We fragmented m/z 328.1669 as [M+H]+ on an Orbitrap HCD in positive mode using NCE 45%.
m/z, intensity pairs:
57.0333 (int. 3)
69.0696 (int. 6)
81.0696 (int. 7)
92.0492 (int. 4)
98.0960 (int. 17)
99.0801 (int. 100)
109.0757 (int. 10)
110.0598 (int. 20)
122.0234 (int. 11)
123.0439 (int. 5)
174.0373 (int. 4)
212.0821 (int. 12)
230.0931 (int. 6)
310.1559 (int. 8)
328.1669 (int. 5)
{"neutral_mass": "327.1583", "precursor_ion": "C18H22N3O3+", "fragments": "110.0598 C6H8NO+; 99.0801 C6H11O+; 98.0960 C6H12N+", "formula": "C18H21N3O3", "rdbe": "10", "groups": "amide; tertiary amine; benzene ring; pyridine; morpholine", "smiles": "O=C(Nc1ccccc1)c1ccc(=O)n(CCN2CCOCC2)c1", "name": "1-[2-(MORPHOLIN-4-YL)ETHYL]-6-OXO-N-PHENYL-1,6-DIHYDROPYRIDINE-3-CARBOXAMIDE"}
